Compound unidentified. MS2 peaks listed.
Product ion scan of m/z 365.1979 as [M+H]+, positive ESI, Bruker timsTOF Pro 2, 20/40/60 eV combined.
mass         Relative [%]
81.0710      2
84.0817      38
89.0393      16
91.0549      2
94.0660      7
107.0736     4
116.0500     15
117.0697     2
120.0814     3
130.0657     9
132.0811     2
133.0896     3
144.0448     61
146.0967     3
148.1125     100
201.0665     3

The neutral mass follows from [M+H]+ as 365.1979 - 1.0073 = 364.1906 Da.
50 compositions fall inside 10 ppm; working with C21H24N4O2 (+1.9 ppm; RDBE 12).
With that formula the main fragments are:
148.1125 C10H14N+, loss of C11H11N3O2
144.0448 C9H6NO+, loss of C12H19N3O
130.0657 C9H8N+, loss of C12H17N3O2
120.0814 C8H10N+, loss of C13H15N3O2
116.0500 C8H6N+, loss of C13H19N3O2
107.0736 C7H9N+, loss of C14H16N3O2
94.0660 C6H8N+, loss of C15H17N3O2
89.0393 C7H5+, loss of C14H20N4O2
84.0817 C5H10N+, loss of C16H15N3O2; tetrahydropyridinium (piperidine type)
For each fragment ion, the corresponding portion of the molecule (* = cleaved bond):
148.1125 *CCCCC(*)c1cccn1C
144.0448 *C(=O)c1cc2ccccc2[nH]1
120.0814 *CCC(*)c1cccn1C
116.0500 *c1cc2ccccc2[nH]1
What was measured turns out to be Cn1cccc1C1CCCCN1C(=O)CNC(=O)c1cc2ccccc2[nH]1, i.e. C21H24N4O2.
